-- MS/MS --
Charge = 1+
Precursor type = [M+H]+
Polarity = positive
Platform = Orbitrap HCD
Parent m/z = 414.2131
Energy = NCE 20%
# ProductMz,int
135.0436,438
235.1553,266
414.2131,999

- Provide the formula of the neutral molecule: C21H27N5O4
- formula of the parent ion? C21H28N5O4+
- Major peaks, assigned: 235.1553 C12H19N4O+, 135.0436 C8H7O2+
- What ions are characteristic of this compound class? 135.0436 = methylenedioxybenzyl or methoxybenzoyl
- Best-matching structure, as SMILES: O1COc2cc(CNC(=O)CN3CCC(c4nn(C)c(=O)n4C4CC4)CC3)ccc21
